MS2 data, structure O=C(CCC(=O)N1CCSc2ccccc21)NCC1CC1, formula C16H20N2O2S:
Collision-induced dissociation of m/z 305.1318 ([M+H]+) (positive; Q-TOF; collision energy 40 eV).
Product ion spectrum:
```
* 84.046 -> 20 <C4H6NO+>
* 100.040 -> 100 <C4H6NO2+>
* 112.040 -> 26 <C5H6NO2+>
* 125.061 -> 21 <C7H9O2+>
* 136.023 -> 17 <C7H6NS+>
* 150.002 -> 34 <C7H4NOS+>
* 150.039 -> 20 <C8H8NS+>
* 152.054 -> 73 <C8H10NS+>
* 154.087 -> 54 <C8H12NO2+>
* 178.033 -> 33 <C9H8NOS+>
* 206.064 -> 52 <C11H12NOS+>
* 234.059 -> 91 <C12H12NO2S+>
```
Ion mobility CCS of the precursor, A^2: 175.1
